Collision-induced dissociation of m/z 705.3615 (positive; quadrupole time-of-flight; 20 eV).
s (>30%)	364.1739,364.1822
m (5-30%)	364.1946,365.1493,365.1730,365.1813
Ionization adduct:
[2M+Na]+
Best-fit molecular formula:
C18H23N5O2
Note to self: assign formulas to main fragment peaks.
364.1739 C18H23N5NaO2+
